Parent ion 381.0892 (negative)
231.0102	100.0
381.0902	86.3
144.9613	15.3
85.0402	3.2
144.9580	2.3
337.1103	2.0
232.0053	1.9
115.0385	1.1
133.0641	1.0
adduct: [M-H]-
formula: C17H20Cl2N4O2
precursor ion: C17H19Cl2N4O2-
fragments: 231.0102 C9H9Cl2N2O-, 144.9613 C6H3Cl2-, 85.0402 C3H5N2O-
groups: amide, benzene ring, pyrazole, aryl chloride
smiles: n1(C)nc(C)c(CC(=O)NCCNC(=O)c2ccc(Cl)c(Cl)c2)c1C
instrument: Bruker timsTOF Pro 2
collision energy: 20/40/60 eV combined
ccs: 188.1
